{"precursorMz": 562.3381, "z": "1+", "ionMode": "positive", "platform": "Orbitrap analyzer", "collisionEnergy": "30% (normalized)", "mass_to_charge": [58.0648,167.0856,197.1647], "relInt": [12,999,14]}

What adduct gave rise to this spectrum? [M+H]+. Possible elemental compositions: C32H43N5O4 (-1.2 ppm), C23H45FN9O4P (-1.4 ppm), C21H45F2N7O8 (+1.9 ppm), C26H48ClF4N3O3 (-2.2 ppm), C25H40F5N9 (-3.3 ppm); 92 CHNOPSFCl formulas within 5 ppm. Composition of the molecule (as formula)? C32H43N5O4. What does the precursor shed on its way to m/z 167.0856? C19H33N5O4. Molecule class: Organic acids and derivatives > Carboxylic acids and derivatives > Amino acids, peptides, and analogues. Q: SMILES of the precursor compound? CNC(C)C(=O)NC1CN(C(=O)CC(C)C)CCC2CCC(C(=O)NC(c3ccccc3)c3ccccc3)N2C1=O.
